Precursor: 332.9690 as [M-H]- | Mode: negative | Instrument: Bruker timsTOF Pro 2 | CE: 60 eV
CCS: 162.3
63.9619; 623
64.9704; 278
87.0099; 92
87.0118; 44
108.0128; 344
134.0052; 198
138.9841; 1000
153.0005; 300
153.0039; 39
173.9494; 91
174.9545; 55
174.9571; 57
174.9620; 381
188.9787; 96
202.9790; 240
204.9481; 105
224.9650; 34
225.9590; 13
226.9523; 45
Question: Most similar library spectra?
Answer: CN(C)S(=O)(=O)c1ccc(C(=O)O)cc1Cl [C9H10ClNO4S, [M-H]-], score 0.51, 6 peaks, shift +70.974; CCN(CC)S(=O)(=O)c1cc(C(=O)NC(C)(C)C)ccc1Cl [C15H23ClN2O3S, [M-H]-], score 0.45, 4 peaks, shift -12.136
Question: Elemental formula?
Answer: C9H10Cl2F2N2O3S
Question: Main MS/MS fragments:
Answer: 108.0128 C2H6NO2S-, 64.9704 HO2S-, 63.9619 O2S-
Question: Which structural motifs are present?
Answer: aniline nitrogen; sulfonamide; benzene ring; aryl chloride
Question: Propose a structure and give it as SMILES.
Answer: CN(C)S(=O)(=O)Nc1cc(Cl)c(OC(F)F)c(Cl)c1
Question: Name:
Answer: {[3,5-dichloro-4-(difluoromethoxy)phenyl]sulfamoyl}dimethylamine
